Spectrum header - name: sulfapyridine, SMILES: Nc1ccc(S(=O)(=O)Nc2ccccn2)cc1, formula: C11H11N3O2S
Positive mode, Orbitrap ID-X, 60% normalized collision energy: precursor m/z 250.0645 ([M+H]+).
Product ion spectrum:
65.0382 71
67.0413 10
80.0491 17 C5H6N+
92.0491 100 C6H6N+
93.0570 9 C6H7N+
94.0522 10 C5H6N2+
95.0600 51 C5H7N2+
96.0441 8
108.0441 88
110.0598 30
167.0603 10
184.0870 14
